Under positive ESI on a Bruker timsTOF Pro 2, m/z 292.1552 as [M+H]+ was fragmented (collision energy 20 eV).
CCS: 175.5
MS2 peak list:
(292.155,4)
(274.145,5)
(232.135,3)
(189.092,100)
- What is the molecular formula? C16H21NO4
- Translate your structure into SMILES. C(=O)(O)CC(C)NC(=O)c1ccc(C2CCOCC2)cc1
- Molecule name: 3-{[4-(oxan-4-yl)phenyl]formamido}butanoic acid
